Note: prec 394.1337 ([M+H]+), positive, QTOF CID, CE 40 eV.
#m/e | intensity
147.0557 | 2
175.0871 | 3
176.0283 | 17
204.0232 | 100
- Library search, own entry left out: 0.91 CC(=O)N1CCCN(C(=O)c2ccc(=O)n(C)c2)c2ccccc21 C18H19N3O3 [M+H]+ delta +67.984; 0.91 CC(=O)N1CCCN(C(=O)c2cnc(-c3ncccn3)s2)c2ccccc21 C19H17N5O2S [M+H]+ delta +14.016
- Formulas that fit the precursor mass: C20H19N5O2S (+1.2 ppm), C16H24FNO7S (+1.7 ppm), C17H17F6N3O (-2.9 ppm), C12H26ClF2N5OS2 (+7.3 ppm); 137 CHNOPSFCl formulas within 10 ppm
- Based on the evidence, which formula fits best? C20H19N5O2S
- Precursor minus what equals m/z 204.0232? C11H14N2O
- Structure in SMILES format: CC(=O)N1CCCN(C(=O)c2sc(-c3ncccn3)nc2C)c2ccccc21
